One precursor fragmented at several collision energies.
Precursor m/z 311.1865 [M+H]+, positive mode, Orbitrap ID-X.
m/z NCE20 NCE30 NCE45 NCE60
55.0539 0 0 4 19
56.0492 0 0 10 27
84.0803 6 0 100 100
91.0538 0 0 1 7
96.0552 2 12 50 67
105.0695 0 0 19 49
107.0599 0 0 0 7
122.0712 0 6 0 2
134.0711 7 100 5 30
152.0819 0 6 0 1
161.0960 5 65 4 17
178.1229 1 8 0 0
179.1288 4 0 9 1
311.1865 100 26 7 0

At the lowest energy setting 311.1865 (C18H23N4O+) is the base peak; at the highest, 84.0803 (C5H10N+) is.
Formula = C18H22N4O
Smiles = O=C(CCc1ccccc1)N1CCC(Nc2ccncn2)CC1
